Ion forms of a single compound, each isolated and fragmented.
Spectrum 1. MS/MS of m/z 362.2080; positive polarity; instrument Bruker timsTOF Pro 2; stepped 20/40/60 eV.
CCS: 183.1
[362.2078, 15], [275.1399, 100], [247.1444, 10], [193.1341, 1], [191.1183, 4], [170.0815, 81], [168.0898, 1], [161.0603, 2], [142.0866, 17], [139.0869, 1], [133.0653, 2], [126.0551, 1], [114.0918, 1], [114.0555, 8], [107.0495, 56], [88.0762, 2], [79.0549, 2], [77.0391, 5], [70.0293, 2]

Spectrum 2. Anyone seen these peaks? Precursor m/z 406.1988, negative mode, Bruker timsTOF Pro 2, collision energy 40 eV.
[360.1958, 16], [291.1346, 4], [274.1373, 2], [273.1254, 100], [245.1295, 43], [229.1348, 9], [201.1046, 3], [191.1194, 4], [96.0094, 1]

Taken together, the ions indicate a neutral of 361.2007 from 362.2080 as [M+H]+; 361.2006 from 406.1988 as [M+HCOO]-.
Q: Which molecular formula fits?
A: C19H27N3O4
Q: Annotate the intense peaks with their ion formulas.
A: from the [M+H]+ precursor, 275.1399 C15H19N2O3+, 247.1444 C14H19N2O2+, 170.0815 C8H12NO3+, 142.0866 C7H12NO2+, 107.0495 C7H7O+
Q: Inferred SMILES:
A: O=C(CCC(=O)N1CCN(Cc2cccc(O)c2)CC1)N1CCOCC1
